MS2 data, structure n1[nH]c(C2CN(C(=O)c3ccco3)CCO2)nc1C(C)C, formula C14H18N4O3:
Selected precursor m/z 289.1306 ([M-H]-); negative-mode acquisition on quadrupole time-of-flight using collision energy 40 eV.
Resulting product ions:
> 30 % | 111.0086; 124.0877; 149.0835; 152.0831; 177.0779; 195.1251
5–30 % | 67.0192; 108.0568; 109.0645; 134.0724; 136.0875; 148.0748; 150.0667; 151.0980; 165.1137; 177.1147
